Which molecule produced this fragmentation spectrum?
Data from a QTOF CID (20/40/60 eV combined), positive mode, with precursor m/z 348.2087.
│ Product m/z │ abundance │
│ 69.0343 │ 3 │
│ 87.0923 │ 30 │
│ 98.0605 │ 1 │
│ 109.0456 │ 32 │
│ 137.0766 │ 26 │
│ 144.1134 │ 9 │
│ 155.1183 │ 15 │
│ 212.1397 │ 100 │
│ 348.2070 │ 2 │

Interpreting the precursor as [M+H]+ gives M = 348.2087 - 1.0073, i.e. 347.2014 Da.
Of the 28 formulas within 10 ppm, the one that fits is C19H26FN3O2 (+1.5 ppm, RDBE 8).
Product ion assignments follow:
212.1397 C10H18N3O2+, loss of C9H9F
155.1183 C8H15N2O+, loss of C11H12FNO
137.0766 C9H10F+, loss of C10H17N3O2
109.0456 C7H6F+, loss of C12H21N3O2; fluorobenzyl
87.0923 C4H11N2+, loss of C15H16FNO2
For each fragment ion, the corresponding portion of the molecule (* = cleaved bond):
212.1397 *NCC(=O)N1CCN(C(=O)C2CC2)CC1
155.1183 *N1CCN(C(=O)C2CC2)CC1
137.0766 *C(C)(C)c1cccc(F)c1
87.0923 *N1CCN(*)CC1
The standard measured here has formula C19H26FN3O2 and structure CC(C)(NCC(=O)N1CCN(C(=O)C2CC2)CC1)c1cccc(F)c1.
